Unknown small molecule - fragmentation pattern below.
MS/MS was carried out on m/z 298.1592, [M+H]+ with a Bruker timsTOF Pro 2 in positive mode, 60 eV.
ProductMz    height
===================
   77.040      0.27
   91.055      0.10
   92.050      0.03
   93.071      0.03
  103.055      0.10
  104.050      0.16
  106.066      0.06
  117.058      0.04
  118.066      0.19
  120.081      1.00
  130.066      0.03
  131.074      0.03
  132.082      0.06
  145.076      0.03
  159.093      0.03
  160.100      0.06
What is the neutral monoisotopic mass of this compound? 297.1511. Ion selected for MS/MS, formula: C14H24N3O2S+. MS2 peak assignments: 120.081 C8H10N+, 118.066 C8H8N+, 104.050 C7H6N+, 91.055 C7H7+, 77.040 C6H5+. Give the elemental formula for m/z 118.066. C8H8N+. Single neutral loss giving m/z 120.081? C6H14N2O2S. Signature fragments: 77.040 = phenyl. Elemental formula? C14H23N3O2S. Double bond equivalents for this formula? 5. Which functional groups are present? tertiary amine; aniline nitrogen; sulfonamide; benzene ring; piperazine. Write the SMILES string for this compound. CC(CNS(C)(=O)=O)N1CCN(c2ccccc2)CC1. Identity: N-[2-(4-phenylpiperazin-1-yl)propyl]methanesulfonamide.
